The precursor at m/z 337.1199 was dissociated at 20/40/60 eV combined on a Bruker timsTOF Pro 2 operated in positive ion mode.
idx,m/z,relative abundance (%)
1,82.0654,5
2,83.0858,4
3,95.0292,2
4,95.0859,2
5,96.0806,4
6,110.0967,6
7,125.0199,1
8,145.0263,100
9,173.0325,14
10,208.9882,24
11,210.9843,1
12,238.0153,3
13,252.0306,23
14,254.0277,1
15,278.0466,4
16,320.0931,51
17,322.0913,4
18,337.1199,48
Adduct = [M+H]+
Formula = C14H19F3N2O2S
Smiles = CC(N)C1CCCN(S(=O)(=O)c2ccc(C(F)(F)F)cc2)C1
